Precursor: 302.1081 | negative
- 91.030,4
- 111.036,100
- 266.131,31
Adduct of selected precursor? [M+Cl]-. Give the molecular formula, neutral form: C13H18FN3O2. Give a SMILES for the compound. COCCC1(CNC(=O)Nc2ccncc2F)CC1. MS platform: Bruker timsTOF Pro 2. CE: 20/40/60 eV combined. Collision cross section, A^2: 240.4.
